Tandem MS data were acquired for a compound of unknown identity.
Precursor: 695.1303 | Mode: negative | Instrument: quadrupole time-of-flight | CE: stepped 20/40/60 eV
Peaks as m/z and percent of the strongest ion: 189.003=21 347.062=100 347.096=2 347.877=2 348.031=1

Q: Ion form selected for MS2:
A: [2M-H]-
Q: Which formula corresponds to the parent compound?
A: C15H13FN4O3S
Q: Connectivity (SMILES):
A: COc1ccc(S(=O)(=O)Nc2cc(-c3ccncc3)n[nH]2)cc1F
